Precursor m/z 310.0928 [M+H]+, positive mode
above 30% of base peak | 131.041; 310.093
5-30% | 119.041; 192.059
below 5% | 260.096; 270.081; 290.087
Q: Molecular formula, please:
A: C13H13F2N5S
Q: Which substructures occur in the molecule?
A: thiophene, imidazole, pyrimidine
Q: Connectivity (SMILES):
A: Cc1sc2ncnc(NCc3nccn3C(F)F)c2c1C
Q: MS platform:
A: Orbitrap ID-X
Q: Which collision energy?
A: 20% (normalized)
